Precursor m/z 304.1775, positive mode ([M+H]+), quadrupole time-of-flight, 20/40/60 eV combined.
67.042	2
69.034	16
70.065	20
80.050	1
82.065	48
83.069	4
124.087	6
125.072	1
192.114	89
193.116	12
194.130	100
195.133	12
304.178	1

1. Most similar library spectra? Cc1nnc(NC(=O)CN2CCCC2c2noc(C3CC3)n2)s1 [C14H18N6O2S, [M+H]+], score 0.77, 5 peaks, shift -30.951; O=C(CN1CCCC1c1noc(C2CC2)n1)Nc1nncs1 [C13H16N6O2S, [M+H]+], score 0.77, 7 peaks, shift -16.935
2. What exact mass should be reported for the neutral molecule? 303.1695
3. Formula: C15H21N5O2
4. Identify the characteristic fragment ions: 70.065 = pyrrolinium (proline/pyrrolidine immonium)
5. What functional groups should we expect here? tertiary amine, pyrrolidine
6. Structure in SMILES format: CC(C)c1nnc(CN2CCCC2c2noc(C3CC3)n2)o1
